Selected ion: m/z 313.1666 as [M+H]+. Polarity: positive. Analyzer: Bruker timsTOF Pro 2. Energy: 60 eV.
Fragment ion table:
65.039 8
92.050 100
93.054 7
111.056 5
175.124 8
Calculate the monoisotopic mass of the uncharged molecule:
312.1586
PRECURSOR_FORMULA:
C17H21N4O2+
What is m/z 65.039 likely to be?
C5H5+
Neutral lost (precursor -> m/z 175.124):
C6H6N2O2
Molecular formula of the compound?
C17H20N4O2
What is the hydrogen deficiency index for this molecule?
10
What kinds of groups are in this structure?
amide, tertiary amine, pyridine, piperidine
Top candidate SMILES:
O=C(Nc1ncccc1O)C1CCCCN1Cc1cccnc1
